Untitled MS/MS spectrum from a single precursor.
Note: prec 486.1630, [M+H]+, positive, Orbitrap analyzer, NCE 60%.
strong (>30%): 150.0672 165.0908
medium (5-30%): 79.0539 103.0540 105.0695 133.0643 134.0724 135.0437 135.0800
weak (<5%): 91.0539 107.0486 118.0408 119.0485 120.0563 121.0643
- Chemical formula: C25H22F3N3O4
- Which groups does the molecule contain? methoxy; benzene ring; pyridine; pyrimidine; trifluoromethyl
- Give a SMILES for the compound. COc1ccc(CCn2c(=O)c3ncccc3n(Cc3cccc(C(F)(F)F)c3)c2=O)cc1OC
